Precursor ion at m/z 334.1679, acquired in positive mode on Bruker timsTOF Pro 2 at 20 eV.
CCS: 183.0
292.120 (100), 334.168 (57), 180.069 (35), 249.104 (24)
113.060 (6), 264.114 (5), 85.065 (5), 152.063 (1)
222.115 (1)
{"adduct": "[M+H]+", "formula": "C16H20FN5O2", "fragments": "292.120 C13H15FN5O2+, 180.069 C7H7FN5+, 113.060 C6H9O2+, 85.065 C5H9O+", "neutral_losses": "C3H6 (propene) to 292.120", "smiles": "CC(C)n1nnnc1-c1ccc(NC(=O)C2CCCOC2)cc1F"}
